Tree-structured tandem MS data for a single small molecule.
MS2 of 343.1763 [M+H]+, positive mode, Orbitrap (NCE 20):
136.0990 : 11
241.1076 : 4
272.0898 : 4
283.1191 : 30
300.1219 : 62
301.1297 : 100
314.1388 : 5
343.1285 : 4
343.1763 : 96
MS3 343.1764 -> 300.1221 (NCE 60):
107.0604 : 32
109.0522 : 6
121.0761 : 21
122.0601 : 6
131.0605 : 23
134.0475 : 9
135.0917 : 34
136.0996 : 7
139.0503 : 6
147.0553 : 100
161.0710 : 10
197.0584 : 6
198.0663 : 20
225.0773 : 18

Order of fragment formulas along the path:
C18H23N4O3+ -(C3H7)-> C15H16N4O3+
formula: C18H22N4O3
smiles: CCN(c1ccc(NC(=O)c2cnc(C(=O)OC)cn2)cc1)C(C)C
